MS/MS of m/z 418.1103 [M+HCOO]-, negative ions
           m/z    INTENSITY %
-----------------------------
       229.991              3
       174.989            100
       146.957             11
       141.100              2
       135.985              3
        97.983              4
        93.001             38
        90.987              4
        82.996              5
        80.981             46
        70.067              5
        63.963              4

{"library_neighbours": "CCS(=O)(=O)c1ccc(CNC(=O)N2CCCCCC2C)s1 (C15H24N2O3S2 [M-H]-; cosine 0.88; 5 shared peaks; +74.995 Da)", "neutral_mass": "373.1130", "formula": "C15H23N3O4S2", "fragments": "174.989 C6H7O2S2-; 146.957 C4H3O2S2-; 93.001 C2H5O2S-; 90.987 C2H3O2S-; 82.996 C4H3S-; 80.981 C4HS-; 70.067 C4H8N-; 63.963 O2S-", "smiles": "CCS(=O)(=O)c1ccc(CNC(=O)N2CCCN(C(C)=O)CC2)s1", "instrument": "Bruker timsTOF Pro 2", "collision_energy": "60 eV", "ccs": "271.6"}
